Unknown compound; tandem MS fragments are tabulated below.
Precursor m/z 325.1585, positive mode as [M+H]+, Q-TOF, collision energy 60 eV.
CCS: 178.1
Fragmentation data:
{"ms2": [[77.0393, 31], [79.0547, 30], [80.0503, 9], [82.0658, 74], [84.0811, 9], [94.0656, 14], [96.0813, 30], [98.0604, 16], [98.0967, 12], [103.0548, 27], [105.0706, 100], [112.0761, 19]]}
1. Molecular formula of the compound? C16H24N2O3S
2. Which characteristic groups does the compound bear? tertiary amine, sulfonamide, benzene ring, piperidine, morpholine
3. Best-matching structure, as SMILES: Cc1ccc(S(=O)(=O)N2CCOC3CCN(C)CC32)c(C)c1
4. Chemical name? 4-(2,4-dimethylbenzenesulfonyl)-6-methyl-octahydro-2H-pyrido[4,3-b][1,4]oxazine
